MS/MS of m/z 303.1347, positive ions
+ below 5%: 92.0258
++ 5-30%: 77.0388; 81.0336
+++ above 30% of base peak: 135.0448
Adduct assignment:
[M+H]+
Elemental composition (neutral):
C16H18N2O4
What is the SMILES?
COc1ccccc1C(=O)NCCC(=O)NCc1ccco1
Which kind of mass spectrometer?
Bruker timsTOF Pro 2
Which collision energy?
40 eV
Collision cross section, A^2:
174.1
